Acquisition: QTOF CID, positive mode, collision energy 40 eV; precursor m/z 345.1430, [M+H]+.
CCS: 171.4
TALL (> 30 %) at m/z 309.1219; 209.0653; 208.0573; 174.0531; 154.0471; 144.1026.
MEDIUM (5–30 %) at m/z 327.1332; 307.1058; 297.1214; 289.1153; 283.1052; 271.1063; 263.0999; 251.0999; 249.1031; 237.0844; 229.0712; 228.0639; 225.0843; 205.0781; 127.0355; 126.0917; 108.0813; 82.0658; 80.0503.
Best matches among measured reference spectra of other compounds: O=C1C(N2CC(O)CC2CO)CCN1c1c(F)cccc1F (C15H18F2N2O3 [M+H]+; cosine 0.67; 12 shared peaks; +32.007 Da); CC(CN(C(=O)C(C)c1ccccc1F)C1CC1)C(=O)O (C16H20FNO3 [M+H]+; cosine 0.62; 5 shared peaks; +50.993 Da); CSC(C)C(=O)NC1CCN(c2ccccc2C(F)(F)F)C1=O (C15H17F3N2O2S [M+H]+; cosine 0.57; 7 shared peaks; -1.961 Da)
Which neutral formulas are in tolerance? C16H19F3N2O3 (+2.8 ppm), C10H20F3N6O2P (+5.7 ppm), C24H21Cl (+7.4 ppm), C13H21ClF4N4 (-9.8 ppm); 72 CHNOPSFCl formulas within 10 ppm
Candidate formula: C16H19F3N2O3
Name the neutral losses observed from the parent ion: H4O2 (two waters) to 309.1219
Tentative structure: O=C1C(N2CC(O)CC2CO)CCN1c1ccccc1C(F)(F)F
Compound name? (2S,4S)-4-hydroxy-2-(hydroxymethyl)-1'-[2-(trifluoromethyl)phenyl]-[1,3'-bipyrrolidin]-2'-one
